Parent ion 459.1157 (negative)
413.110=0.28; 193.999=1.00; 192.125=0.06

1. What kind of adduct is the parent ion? [M+HCOO]-
2. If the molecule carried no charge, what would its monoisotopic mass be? 414.1183
3. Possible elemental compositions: C17H18ClF3N6O (-1.9 ppm), C14H27ClN4O4S2 (+3.1 ppm), C12H15FN10O6 (+3.6 ppm); 109 CHNOPSFCl formulas within 5 ppm
4. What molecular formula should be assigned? C17H18ClF3N6O
5. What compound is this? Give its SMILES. N1(C)CCN(c2ncc(NC(=O)Nc3ccc(Cl)c(C(F)(F)F)c3)cn2)CC1
6. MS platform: Orbitrap ID-X, MSn scans merged into one pseudo-MS2
7. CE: merged NCE 15/20/40/60
